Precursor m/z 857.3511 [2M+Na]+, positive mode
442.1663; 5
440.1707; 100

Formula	C22H28ClN3O3
Fragments	440.1707 C22H28ClN3NaO3+
Instrument	Bruker timsTOF Pro 2
Collision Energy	40 eV
Ccs	283.1
